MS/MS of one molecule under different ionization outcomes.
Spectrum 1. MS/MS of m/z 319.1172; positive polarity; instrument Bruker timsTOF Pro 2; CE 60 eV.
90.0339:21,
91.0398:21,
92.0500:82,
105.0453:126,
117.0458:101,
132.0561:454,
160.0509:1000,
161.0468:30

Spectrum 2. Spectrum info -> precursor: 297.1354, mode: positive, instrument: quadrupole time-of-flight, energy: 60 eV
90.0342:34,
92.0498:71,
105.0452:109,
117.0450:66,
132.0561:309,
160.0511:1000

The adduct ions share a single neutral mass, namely 296.1280 from 319.1172 as [M+Na]+, 296.1281 from 297.1354 as [M+H]+.
FORMULA: C16H16N4O2
FRAGMENTS: from the [M+H]+ precursor, 160.0511 C8H6N3O+; 132.0561 C7H6N3+; 117.0450 C7H5N2+
SMILES: c1cccc2c1nc(NC(=O)c1ccon1)n2C1CCCC1
